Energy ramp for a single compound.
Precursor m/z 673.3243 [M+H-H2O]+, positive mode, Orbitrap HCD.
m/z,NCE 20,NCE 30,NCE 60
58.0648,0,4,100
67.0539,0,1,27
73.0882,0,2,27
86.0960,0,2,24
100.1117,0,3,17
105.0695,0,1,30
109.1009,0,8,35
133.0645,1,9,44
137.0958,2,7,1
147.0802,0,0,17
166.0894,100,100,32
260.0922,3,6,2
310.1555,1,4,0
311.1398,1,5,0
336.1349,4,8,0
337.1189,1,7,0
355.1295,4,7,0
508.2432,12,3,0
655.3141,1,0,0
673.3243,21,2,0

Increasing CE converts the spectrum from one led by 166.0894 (C6H16NO2S+) to one led by 58.0648 (C3H8N+).
Q: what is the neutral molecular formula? C34H50N4O9S
Class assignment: Phenylpropanoids and polyketides > Macrolide lactams
Compound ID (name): Dalfopristin
Identify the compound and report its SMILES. CCN(CC)CCS(=O)(=O)C1CCN2C(=O)c3coc(n3)CC(=O)CC(O)C=C(C)C=CCNC(=O)C=CC(C)C(C(C)C)OC(=O)C12
